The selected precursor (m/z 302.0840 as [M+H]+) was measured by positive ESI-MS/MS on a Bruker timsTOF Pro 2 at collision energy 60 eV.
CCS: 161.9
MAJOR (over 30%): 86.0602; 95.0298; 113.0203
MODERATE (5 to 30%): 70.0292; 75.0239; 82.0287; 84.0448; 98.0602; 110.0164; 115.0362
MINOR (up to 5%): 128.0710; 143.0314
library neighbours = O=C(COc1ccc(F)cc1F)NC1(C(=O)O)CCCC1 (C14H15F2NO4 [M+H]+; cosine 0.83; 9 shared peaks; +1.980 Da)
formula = C13H13F2NO5
fragments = 115.0362 C6H5F2+, 113.0203 C6H3F2+, 110.0164 C6H3FO+, 98.0602 C5H8NO+, 86.0602 C4H8NO+, 84.0448 C4H6NO+, 82.0287 C4H4NO+, 70.0292 C3H4NO+
rdbe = 7
smiles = O=C(O)C1CN(C(=O)COc2ccc(F)cc2F)CCO1
